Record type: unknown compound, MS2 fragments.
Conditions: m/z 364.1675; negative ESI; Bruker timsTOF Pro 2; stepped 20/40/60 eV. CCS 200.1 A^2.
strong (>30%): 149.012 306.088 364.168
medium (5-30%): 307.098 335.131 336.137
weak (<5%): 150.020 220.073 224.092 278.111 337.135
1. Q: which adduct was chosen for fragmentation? [M-H]-
2. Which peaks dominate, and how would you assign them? 336.137 C19H18N3O3-, 335.131 C19H17N3O3-, 307.098 C17H13N3O3-, 306.088 C17H12N3O3-
3. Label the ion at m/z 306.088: C17H12N3O3-
4. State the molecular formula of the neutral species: C21H23N3O3
5. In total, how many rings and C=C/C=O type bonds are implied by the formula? 12
6. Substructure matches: amide, benzene ring, pyrazole
7. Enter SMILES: c1cc(Cn2cccn2)ccc1C(=O)Nc1cc(OCC)ccc1OCC
8. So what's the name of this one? N-(2,5-diethoxyphenyl)-4-[(1H-pyrazol-1-yl)methyl]benzamide
